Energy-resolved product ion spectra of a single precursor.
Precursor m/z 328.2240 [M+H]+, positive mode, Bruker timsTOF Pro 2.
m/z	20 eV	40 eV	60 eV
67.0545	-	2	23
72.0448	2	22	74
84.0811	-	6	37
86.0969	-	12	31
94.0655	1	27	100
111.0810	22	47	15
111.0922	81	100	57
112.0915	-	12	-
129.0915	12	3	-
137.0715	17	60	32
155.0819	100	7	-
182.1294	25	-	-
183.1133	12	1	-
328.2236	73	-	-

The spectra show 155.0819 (C7H11N2O2+) as the strongest signal at low energy, with 94.0655 (C6H8N+) taking its place at high energy.
Formula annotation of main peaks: 183.1133 C9H15N2O2+, 182.1294 C9H16N3O+, 155.0819 C7H11N2O2+, 137.0715 C7H9N2O+, 129.0915 C7H13O2+, 111.0922 C6H11N2+, 111.0810 C7H11O+, 94.0655 C6H8N+
Formula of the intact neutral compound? C16H29N3O4
In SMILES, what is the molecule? CCC(CC)(CC(=O)O)NC(=O)C1CCN(C(=O)N(C)C)CC1
